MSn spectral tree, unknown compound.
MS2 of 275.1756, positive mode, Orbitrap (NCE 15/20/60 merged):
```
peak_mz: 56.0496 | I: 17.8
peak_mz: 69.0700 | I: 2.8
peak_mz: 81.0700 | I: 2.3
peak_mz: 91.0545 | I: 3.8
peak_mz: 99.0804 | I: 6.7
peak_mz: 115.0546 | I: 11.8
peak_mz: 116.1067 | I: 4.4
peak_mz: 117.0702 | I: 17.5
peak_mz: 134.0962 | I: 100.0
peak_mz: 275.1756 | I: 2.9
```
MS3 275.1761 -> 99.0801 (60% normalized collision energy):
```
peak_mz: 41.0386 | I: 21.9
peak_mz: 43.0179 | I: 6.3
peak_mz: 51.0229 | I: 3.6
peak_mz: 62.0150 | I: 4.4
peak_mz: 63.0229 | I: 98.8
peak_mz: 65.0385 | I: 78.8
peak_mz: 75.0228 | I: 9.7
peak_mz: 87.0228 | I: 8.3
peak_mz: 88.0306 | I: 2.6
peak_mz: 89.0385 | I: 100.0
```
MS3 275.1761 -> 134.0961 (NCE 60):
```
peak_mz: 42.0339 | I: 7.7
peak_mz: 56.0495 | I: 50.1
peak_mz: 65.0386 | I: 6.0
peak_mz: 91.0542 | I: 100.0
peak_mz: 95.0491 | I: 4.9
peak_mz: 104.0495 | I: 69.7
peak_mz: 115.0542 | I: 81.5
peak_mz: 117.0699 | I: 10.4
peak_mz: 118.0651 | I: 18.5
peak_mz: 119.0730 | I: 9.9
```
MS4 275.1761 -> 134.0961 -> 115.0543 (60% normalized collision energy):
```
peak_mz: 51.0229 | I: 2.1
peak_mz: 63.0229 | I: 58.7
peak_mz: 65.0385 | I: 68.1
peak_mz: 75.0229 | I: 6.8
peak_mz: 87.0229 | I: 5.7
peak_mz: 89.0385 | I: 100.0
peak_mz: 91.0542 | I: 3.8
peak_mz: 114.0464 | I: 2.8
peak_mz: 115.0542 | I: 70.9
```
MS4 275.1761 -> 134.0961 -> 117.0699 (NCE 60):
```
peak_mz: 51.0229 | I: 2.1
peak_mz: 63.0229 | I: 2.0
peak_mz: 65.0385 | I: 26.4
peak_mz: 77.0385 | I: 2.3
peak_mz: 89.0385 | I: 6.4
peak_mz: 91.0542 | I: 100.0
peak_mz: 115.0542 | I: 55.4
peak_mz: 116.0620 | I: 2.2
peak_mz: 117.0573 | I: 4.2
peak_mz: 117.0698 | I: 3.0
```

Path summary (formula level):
C16H23N2O2+ -(C10H12N2O)-> C6H11O+
C16H23N2O2+ -(C7H11NO2)-> C9H12N+ -(H5N)-> C9H7+
C16H23N2O2+ -(C7H11NO2)-> C9H12N+ -(H3N)-> C9H9+
Give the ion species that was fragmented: [M+H]+
Formula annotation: C16H22N2O2
Structural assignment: O=C(NCC1CCOCC1)NC1(c2ccccc2)CC1
